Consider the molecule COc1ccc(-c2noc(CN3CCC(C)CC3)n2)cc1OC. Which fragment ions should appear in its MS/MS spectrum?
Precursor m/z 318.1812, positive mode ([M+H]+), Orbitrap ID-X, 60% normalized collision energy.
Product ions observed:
44.0493[11] 69.0695[8] 70.0648[23]
112.1116[100]
